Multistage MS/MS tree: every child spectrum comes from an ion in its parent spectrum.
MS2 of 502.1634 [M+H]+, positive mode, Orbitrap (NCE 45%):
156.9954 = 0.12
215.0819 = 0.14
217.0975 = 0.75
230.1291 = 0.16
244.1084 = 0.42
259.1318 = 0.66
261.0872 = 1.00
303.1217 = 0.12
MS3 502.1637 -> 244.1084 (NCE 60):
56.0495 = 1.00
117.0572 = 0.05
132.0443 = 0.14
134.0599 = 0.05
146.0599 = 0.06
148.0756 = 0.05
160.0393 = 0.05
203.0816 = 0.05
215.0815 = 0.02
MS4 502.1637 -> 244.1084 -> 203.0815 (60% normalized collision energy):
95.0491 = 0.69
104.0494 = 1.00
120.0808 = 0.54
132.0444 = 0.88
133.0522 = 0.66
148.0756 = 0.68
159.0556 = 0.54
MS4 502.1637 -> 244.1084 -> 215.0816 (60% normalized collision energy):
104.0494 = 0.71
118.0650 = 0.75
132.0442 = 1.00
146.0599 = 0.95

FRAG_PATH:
C24H28N3O7S+ -(C11H14O5S)-> C13H14N3O2+ -(C2H3N)-> C11H11N2O2+
C24H28N3O7S+ -(C11H14O5S)-> C13H14N3O2+ -(CH3N)-> C12H11N2O2+
{"formula": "C24H27N3O7S", "smiles": "CC(C)Oc1ccc(S(=O)(=O)N2CCN(c3ccc(-c4ncco4)c(OCC(=O)O)c3)CC2)cc1", "name": "Asapiprant"}
